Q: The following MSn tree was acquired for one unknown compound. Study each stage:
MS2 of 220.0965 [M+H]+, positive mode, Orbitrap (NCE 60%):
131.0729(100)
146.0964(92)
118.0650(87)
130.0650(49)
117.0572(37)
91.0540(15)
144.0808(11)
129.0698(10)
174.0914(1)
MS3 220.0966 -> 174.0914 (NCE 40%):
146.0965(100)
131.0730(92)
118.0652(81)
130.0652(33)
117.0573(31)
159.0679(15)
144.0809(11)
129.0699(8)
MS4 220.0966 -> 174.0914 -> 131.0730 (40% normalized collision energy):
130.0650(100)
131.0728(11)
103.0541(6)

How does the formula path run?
C12H14NO3+ -(CH2O2)-> C11H12NO+ -(C2H3O)-> C9H9N+
Formula: C12H13NO3
Smiles: O=C(O)CN1C(=O)CCCc2ccccc21
